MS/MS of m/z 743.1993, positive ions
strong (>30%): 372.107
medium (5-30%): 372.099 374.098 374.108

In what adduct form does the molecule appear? [2M+H]+. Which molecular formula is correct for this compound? C15H21N3O4S2. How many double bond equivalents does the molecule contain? 7. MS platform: Bruker timsTOF Pro 2. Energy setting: 20 eV. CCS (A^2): 262.1.
